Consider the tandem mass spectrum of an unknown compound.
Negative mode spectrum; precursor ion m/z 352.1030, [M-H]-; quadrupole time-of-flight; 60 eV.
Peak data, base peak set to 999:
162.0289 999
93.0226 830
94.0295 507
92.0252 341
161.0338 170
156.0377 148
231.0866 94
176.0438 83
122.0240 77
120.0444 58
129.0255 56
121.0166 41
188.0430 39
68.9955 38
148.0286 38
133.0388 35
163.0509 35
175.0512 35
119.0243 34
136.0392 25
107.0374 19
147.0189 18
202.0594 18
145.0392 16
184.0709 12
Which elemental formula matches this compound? C15H14F3N5O2
Assigned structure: O=C(c1ccc(=O)[nH]c1)N1CCN(c2nccc(C(F)(F)F)n2)CC1
